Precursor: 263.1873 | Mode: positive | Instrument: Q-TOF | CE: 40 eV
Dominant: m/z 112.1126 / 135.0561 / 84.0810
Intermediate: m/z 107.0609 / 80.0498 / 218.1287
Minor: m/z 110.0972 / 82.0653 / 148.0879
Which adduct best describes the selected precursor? [M+H]+. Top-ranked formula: C14H22N4O. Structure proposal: CCN1CCCC(NC(=O)c2cnc(C)nc2C)C1.
